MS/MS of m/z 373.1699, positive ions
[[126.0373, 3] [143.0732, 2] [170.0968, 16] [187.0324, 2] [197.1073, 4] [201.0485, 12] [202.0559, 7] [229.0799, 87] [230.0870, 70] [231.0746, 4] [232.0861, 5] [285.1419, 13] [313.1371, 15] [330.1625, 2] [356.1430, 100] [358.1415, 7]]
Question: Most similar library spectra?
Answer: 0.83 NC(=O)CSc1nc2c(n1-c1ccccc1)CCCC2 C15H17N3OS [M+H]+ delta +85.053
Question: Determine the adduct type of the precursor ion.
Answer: [M+H]+
Question: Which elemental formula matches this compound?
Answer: C19H24N4O2S
Question: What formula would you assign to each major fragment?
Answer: 356.1430 C19H22N3O2S+; 313.1371 C18H21N2OS+; 285.1419 C17H21N2S+; 230.0870 C13H14N2S+; 229.0799 C13H13N2S+
Question: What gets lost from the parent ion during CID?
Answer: H3N (ammonia) to 356.1430
Question: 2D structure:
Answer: CC(C)C(Sc1nc2c(n1-c1ccccc1)CCCC2)C(=O)NC(N)=O
Question: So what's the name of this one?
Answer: {3-methyl-2-[(1-phenyl-4,5,6,7-tetrahydro-1H-1,3-benzodiazol-2-yl)sulfanyl]butanoyl}urea
Question: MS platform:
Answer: Bruker timsTOF Pro 2
Question: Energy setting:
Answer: stepped 20/40/60 eV
Question: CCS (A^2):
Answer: 189.8
